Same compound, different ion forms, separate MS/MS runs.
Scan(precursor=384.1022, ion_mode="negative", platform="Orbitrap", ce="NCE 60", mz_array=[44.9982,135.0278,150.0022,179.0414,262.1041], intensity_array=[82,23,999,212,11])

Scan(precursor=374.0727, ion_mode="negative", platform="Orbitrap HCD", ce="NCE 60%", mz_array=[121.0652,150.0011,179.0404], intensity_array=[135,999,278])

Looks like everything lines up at 339.1040 from 384.1022 as [M+HCOO]-; 339.1033 from 374.0727 as [M+Cl]- neutral.
{"formula": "C18H17N3O2S", "smiles": "CCC(=O)Nc1ccc(SCc2nnc(-c3ccccc3)o2)cc1", "name": "N-(4-{[(5-PHENYL-1,3,4-OXADIAZOL-2-YL)METHYL]SULFANYL}PHENYL)PROPANAMIDE"}
